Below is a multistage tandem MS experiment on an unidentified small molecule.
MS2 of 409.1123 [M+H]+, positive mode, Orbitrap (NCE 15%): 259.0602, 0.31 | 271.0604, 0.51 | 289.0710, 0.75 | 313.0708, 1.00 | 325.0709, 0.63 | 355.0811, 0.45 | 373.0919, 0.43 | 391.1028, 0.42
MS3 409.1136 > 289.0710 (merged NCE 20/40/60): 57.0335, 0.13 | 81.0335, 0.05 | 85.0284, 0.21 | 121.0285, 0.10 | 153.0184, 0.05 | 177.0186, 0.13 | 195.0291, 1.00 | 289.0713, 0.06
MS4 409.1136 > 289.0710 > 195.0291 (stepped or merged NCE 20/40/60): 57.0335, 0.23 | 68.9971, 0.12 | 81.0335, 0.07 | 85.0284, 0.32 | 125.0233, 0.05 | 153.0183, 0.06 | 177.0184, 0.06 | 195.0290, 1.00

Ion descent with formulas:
C19H21O10+ -(C4H8O4)-> C15H13O6+ -(C6H6O)-> C9H7O5+
Which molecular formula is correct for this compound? C19H20O10. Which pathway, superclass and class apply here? Polyketides > Phloroglucinols > Acyl phloroglucinols. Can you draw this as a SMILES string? O=C(c1ccc(O)cc1)c1c(O)cc(O)c(C2OC(CO)C(O)C(O)C2O)c1O. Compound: Iriflophenone 3-C-glucoside.
